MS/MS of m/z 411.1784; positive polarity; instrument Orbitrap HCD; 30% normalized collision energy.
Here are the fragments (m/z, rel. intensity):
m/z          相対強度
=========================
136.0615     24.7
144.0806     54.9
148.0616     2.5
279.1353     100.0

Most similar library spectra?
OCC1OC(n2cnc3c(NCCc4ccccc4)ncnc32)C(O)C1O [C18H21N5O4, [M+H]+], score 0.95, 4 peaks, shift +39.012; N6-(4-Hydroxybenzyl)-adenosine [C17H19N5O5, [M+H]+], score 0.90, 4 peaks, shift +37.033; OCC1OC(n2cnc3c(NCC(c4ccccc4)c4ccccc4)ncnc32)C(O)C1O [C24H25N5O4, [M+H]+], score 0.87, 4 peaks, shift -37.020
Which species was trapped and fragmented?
[M+H]+
Exact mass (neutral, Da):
410.1703
Candidate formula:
C20H22N6O4
Which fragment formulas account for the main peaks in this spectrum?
279.1353 C15H15N6+, 144.0806 C10H10N+, 136.0615 C5H6N5+
Annotated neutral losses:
C5H8O4 (an anhydropentose) to 279.1353
Which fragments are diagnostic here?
136.0615 = protonated adenine
Present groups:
alcohol, benzene ring, indole, imidazole, pyrimidine
SMILES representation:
OCC1OC(n2cnc3c(NCCc4c[nH]c5ccccc45)ncnc32)C(O)C1O
Known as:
A2AR-agonist-1
